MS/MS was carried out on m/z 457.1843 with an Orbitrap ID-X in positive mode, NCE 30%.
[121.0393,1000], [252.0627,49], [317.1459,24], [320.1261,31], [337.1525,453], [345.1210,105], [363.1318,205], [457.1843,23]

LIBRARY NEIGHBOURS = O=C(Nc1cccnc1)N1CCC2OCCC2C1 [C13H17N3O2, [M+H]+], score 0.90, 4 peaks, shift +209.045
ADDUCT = [M+H]+
CANDIDATE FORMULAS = C24H23F3N4O2 (-0.6 ppm), C29H28O3S (+2.4 ppm), C30H21FN4 (+4.4 ppm); 120 CHNOPSFCl formulas within 5 ppm
FORMULA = C24H23F3N4O2
PRECURSOR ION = C24H24F3N4O2+
FRAGMENTS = 363.1318 C19H18F3N2O2+, 337.1525 C18H20F3N2O+, 121.0393 C6H5N2O+
SMILES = O=C(Nc1cccnc1)N1CCC(Cc2cccc(Oc3ccc(C(F)(F)F)cn3)c2)CC1
